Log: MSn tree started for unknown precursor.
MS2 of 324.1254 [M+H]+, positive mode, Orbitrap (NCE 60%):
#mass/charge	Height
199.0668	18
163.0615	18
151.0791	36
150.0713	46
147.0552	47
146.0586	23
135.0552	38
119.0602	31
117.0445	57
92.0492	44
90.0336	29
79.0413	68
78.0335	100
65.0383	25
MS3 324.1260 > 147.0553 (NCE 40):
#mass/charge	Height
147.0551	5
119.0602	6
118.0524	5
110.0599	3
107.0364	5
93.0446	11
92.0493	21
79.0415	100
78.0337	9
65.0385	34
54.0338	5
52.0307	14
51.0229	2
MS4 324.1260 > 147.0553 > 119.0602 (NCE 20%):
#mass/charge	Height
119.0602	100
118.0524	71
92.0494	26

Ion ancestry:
C17H15FN5O+ -(C9H8FN3)-> C8H7N2O+ -(CO)-> C7H7N2+
1. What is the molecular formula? C17H14FN5O
2. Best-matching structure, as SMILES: O=C(c1cncc(-n2ccnn2)c1)N1CCCc2ccc(F)cc21
3. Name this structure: 7-fluoro-1-[5-(1H-1,2,3-triazol-1-yl)pyridine-3-carbonyl]-1,2,3,4-tetrahydroquinoline
